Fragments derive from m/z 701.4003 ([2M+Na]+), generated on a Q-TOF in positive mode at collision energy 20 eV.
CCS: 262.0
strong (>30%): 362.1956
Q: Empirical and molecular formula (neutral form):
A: C19H25N5O
